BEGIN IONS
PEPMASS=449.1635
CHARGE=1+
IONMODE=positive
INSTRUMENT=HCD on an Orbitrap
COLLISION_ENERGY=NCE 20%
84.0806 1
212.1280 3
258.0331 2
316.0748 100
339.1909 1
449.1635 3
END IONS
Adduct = [M+H]+
Neutral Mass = 448.1569
Candidate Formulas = C19H25ClN8OS (+0.4 ppm), C24H24N4O3S (-1.5 ppm), C15H24N6O10 (+1.9 ppm), C13H26F2N6O7S (+2.3 ppm), C14H19F3N10O4 (+4.3 ppm); 124 CHNOPSFCl formulas within 5 ppm
Formula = C24H24N4O3S
Fragments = 316.0748 C15H14N3O3S+
Smiles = COCCn1c(SCC(=O)N2CCCc3ccccc32)nc2c([nH]c3ccccc32)c1=O
